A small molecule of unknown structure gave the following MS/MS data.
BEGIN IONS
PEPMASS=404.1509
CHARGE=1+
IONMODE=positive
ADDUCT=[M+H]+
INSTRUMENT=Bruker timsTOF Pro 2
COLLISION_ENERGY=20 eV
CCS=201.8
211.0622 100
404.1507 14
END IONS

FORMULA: C17H21N7O3S
SMILES: CN(C)S(=O)(=O)N1CCN(C(=O)c2ccc(-n3ncc(C#N)c3N)cc2)CC1
NAME: 4-[4-(5-amino-4-cyano-1H-pyrazol-1-yl)benzoyl]-N,N-dimethylpiperazine-1-sulfonamide
